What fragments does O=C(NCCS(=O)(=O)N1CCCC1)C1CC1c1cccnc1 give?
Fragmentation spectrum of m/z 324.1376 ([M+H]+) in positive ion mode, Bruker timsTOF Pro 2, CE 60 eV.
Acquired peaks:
90.047 3 C7H6+
91.055 32 C7H7+
92.054 5 C3H10NS+
93.058 3 C6H7N+
106.066 7 C7H8N+
117.058 46 C8H7N+
118.066 100 C8H8N+
128.050 6 C9H6N+
130.066 5 C9H8N+
132.082 6
145.077 3 C9H9N2+
146.061 16 C9H8NO+
CCS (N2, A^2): 177.5
